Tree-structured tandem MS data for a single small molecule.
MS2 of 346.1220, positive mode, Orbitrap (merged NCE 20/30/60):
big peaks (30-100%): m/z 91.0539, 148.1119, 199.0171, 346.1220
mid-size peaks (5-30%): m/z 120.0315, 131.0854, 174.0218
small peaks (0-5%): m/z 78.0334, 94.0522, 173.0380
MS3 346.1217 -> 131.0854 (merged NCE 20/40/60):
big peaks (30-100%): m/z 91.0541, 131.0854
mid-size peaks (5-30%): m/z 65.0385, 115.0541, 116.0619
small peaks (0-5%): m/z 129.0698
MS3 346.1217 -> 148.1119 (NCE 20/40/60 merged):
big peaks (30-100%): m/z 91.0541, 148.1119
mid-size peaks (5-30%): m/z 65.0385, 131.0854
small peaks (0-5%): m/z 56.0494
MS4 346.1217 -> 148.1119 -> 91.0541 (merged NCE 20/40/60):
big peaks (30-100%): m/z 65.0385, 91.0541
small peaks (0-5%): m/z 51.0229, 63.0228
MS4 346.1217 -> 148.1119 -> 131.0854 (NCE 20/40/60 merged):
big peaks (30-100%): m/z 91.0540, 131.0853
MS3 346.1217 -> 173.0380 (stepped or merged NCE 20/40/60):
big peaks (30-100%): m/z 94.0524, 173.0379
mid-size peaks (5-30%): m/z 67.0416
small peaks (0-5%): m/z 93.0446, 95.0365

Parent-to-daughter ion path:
C17H20N3O3S+ -(C7H9N3O3S)-> C10H11+
C17H20N3O3S+ -(C7H6N2O3S)-> C10H14N+ -(C3H7N)-> C7H7+
C17H20N3O3S+ -(C7H6N2O3S)-> C10H14N+ -(H3N)-> C10H11+
C17H20N3O3S+ -(C11H11NO)-> C6H9N2O2S+
Ionized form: [M+H]+. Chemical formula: C17H19N3O3S. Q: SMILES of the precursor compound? CC1(c2ccccc2)CN(C(=O)Nc2ccc(S(C)(=O)=O)cn2)C1.
